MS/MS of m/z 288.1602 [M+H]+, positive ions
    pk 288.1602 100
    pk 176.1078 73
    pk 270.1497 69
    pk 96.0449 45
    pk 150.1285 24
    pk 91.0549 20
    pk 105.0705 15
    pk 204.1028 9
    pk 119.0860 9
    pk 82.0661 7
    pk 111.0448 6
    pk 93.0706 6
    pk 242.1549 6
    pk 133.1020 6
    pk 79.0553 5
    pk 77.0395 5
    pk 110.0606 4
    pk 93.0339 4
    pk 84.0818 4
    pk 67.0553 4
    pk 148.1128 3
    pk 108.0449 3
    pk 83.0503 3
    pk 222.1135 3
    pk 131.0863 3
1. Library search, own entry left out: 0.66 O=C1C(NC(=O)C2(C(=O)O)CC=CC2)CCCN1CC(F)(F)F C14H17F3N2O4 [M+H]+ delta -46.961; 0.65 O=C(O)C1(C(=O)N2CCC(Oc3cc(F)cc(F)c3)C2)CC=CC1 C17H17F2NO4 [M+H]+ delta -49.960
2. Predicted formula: C17H21NO3
3. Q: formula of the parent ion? C17H22NO3+
4. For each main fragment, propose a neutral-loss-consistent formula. 270.1497 C17H20NO2+, 204.1028 C12H14NO2+, 176.1078 C11H14NO+, 150.1285 C10H16N+, 119.0860 C9H11+, 105.0705 C8H9+, 96.0449 C5H6NO+, 91.0549 C7H7+
5. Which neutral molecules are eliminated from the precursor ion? H2O (water) to 270.1497
6. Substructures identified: carboxylic acid; amide; pyrrolidine
7. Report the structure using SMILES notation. CC12CN(C(=O)C3(C(=O)O)CC=CC3)CC1C1C=CC2C1
8. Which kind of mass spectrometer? Bruker timsTOF Pro 2
9. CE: 20/40/60 eV combined
10. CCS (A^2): 163.5
